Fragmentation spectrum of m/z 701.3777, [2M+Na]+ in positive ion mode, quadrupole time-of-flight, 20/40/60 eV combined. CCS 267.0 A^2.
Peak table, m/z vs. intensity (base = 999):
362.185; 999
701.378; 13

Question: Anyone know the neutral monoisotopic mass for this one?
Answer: 339.1947
Question: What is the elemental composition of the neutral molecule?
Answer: C20H25N3O2
Question: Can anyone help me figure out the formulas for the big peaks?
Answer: 362.185 C20H25N3NaO2+
